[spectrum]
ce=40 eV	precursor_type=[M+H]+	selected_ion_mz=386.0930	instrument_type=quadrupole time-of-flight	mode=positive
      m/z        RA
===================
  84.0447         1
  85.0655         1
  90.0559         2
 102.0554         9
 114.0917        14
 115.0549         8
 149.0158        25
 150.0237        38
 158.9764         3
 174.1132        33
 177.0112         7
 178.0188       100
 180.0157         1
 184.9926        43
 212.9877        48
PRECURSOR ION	C18H22Cl2NO4+
FORMULA	C18H21Cl2NO4
NAME	3-{1-[2-(3,5-dichlorophenyl)cyclopropyl]-N-(oxan-4-yl)formamido}propanoic acid
SMILES	c1(Cl)cc(Cl)cc(C2CC2C(=O)N(CCC(=O)O)C2CCOCC2)c1
